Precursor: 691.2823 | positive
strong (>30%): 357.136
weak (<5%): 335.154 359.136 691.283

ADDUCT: [2M+Na]+
FORMULA: C16H22N4O2S
RDBE: 8
INSTRUMENT: Bruker timsTOF Pro 2
COLLISION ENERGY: 20 eV
CCS: 262.1
